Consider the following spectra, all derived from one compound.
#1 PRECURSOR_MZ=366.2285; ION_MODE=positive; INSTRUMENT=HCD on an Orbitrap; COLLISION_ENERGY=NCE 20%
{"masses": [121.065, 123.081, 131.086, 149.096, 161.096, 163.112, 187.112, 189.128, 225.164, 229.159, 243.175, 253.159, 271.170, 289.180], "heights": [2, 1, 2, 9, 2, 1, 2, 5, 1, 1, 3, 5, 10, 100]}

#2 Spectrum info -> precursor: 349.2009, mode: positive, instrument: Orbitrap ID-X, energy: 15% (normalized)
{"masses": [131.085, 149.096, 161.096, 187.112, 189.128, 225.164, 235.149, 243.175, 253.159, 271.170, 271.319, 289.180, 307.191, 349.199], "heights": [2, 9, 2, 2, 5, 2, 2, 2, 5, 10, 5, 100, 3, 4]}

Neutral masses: 348.1947 from 366.2285 as [M+NH4]+, 348.1936 from 349.2009 as [M+H]+.
Formula	C20H28O5
Fragments	from the [M+NH4]+ precursor, 289.180 C18H25O3+; 271.170 C18H23O2+; 253.159 C18H21O+; 189.128 C13H17O+; 149.096 C10H13O+
Class	Eicosanoids
Smiles	CCC=CCC1C(=O)C=CC1(CCCCC1CCC(=O)O1)OC(C)=O
